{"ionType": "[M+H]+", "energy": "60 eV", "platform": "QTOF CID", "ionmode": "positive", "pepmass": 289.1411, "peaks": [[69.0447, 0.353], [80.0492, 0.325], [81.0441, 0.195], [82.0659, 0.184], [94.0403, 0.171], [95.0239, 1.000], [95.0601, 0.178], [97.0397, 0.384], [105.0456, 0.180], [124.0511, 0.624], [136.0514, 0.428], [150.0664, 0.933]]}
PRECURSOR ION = C13H17N6O2+
FORMULA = C13H16N6O2
RDBE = 9
SMILES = O=C(NC1CCCN(c2ncc[nH]c2=O)C1)c1cc[nH]n1
